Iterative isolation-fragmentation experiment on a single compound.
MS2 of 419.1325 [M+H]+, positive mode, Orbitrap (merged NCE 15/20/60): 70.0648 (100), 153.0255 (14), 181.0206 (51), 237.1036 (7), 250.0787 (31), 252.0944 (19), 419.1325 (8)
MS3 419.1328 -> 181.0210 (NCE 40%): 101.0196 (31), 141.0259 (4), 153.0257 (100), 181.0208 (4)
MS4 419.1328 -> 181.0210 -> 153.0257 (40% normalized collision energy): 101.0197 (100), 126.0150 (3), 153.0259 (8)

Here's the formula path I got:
C20H18F3N4O3+ -(C12H15FN2O2)-> C8H3F2N2O+ -(CO)-> C7H3F2N2+
Write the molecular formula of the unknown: C20H17F3N4O3
Canonical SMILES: COc1ccc(NC(=O)N2CCCC2c2nc(-c3ccc(F)cc3F)no2)cc1F
